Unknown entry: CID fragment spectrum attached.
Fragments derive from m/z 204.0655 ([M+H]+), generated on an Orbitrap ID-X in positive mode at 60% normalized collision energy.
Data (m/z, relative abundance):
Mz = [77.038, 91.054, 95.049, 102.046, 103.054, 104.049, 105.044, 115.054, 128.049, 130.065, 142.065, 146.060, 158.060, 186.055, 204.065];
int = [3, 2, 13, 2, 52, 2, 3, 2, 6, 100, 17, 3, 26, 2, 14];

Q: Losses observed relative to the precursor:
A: CH2O2 (formic acid (or H2O + CO)) to 158.060
Q: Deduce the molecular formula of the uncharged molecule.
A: C11H9NO3
Q: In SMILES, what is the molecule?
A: c1ccc(C)c2[nH]cc(C(=O)O)c(=O)c12
